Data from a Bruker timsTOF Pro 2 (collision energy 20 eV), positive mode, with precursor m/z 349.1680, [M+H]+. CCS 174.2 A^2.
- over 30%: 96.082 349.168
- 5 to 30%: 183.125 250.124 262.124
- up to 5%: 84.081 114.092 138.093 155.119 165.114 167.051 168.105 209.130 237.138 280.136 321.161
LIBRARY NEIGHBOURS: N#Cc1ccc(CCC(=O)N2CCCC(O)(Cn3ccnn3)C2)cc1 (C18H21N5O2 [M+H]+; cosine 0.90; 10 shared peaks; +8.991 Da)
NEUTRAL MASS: 348.1598
FORMULA: C17H21FN4O3
PRECURSOR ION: C17H22FN4O3+
DIAGNOSTIC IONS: 84.081 = tetrahydropyridinium (piperidine type)
GROUPS: amide, alcohol, benzene ring, piperidine, aryl fluoride
SMILES: O=C(CCOc1ccccc1F)N1CCCC(O)(Cn2ccnn2)C1
